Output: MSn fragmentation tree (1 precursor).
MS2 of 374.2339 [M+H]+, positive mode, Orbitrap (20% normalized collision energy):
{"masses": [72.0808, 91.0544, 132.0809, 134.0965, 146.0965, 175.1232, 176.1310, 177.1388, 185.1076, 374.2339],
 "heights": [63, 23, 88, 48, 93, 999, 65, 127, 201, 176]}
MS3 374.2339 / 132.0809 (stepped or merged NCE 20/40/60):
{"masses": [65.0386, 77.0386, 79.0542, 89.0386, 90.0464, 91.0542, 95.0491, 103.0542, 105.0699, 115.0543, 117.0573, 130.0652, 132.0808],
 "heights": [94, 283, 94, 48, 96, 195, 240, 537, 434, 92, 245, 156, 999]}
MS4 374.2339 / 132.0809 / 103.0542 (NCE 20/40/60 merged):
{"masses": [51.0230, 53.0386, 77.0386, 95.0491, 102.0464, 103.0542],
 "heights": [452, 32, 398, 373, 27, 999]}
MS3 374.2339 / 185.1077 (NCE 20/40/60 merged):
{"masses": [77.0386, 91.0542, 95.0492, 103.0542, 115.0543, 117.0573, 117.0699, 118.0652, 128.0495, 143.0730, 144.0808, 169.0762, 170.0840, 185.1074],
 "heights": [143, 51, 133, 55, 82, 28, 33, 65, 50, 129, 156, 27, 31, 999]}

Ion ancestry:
C23H28N5+, minus C14H18N4 gives C9H10N+, minus CH3N gives C8H7+
C23H28N5+, minus C11H15N3 gives C12H13N2+
From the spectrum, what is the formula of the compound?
C23H27N5
Title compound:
SANT-1
Elucidated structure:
Cc1nn(-c2ccccc2)c(C)c1C=NN1CCN(Cc2ccccc2)CC1
